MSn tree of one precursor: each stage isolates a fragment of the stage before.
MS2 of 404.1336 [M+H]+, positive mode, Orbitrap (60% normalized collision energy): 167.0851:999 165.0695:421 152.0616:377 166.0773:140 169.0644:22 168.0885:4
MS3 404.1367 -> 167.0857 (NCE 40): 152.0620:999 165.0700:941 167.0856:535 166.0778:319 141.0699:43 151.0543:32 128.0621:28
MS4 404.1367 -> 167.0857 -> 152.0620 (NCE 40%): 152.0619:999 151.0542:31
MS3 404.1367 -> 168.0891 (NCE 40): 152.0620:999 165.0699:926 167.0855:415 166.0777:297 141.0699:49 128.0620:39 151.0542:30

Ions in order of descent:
C21H18N5O4+ -(C8H7N5O4)-> C13H11+ -(CH3)-> C12H8+
formula	C21H17N5O4
smiles	C(C(=O)O)n1cnc2c(NC(=O)OC(c3ccccc3)c3ccccc3)ncnc21
